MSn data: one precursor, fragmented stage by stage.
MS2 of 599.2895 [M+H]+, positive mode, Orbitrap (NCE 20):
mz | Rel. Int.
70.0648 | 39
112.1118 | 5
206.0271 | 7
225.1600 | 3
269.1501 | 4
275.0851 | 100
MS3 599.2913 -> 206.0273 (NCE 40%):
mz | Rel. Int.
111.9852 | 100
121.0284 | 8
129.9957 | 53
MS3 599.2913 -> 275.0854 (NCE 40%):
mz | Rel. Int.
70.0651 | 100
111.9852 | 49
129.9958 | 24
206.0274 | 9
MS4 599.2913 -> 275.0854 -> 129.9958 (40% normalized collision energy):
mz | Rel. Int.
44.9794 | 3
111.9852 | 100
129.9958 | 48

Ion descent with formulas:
C31H43N4O6S+ -(C21H35N3O4)-> C10H8NO2S+
Question: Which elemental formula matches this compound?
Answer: C31H42N4O6S
Question: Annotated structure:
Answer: CC(C(=O)NC(C(=O)N1CCCC1c1nc(C(=O)c2cccc(O)c2)cs1)C1CCCCC1)N(C)C(=O)OC(C)(C)C
Question: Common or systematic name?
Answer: cIAP1 ligand 1
